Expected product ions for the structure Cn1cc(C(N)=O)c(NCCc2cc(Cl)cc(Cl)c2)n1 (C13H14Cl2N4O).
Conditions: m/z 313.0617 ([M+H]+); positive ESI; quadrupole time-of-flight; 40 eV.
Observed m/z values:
Peak                 m/e                  RelativeIntensity    label
1                    108.0568             8
2                    136.0515             37
3                    158.9767             9                    C7H5Cl2+
4                    202.0303             8
5                    250.0173             7
6                    268.0412             17                   C12H12Cl2N3+
7                    278.0257             100                  C13H10Cl2N3+
